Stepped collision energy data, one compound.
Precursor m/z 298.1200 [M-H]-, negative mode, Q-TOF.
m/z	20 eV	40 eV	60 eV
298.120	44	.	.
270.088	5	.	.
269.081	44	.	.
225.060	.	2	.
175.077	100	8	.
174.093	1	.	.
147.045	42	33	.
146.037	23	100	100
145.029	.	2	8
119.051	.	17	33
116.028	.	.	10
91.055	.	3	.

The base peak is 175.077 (C11H11O2-) when the collision energy is low and 146.037 (C7H4N3O-) when it is high.
formula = C16H17N3O3
smiles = CCOc1cccc2c1OCC(C(=O)Nc1cnn(C)c1)=C2
